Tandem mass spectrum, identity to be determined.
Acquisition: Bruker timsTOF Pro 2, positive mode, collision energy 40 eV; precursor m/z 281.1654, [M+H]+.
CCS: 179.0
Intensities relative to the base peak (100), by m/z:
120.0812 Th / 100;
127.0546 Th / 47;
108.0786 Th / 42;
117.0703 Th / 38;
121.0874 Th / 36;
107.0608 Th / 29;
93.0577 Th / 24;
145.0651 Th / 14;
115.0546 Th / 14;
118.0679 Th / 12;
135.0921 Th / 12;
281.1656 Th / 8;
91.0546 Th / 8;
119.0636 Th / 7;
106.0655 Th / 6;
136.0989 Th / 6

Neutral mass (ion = [M+H]+): 281.1654 - 1.0073 = 280.1581 Da.
Mass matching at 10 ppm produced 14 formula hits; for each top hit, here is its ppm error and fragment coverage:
C18H20N2O +2.0 ppm, 74%
C15H21FN2O2 -2.1 ppm, 62%
C8H18F2N8O +3.4 ppm, 35%
C8H21FN8S -4.5 ppm, 31%
C11H17FN8 +7.5 ppm, 70%
Preferred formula C18H20N2O -- +2.0 ppm, RDBE 10, strongest fragment support.
Product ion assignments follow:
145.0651 C10H9O+, loss of C8H12N2
135.0921 C8H11N2+, loss of C10H10O
127.0546 C10H7+, loss of C8H14N2O
120.0812 C8H10N+, loss of C10H11NO
117.0703 C9H9+, loss of C9H12N2O
115.0546 C9H7+, loss of C9H14N2O
107.0608 C6H7N2+, loss of C12H14O
93.0577 C6H7N+, loss of C12H14NO
91.0546 C7H7+, loss of C11H14N2O; benzyl/tropylium
ID: C1(c2ccccc2)CC1C(=O)NCc1ccncc1CC  FORMULA: C18H20N2O
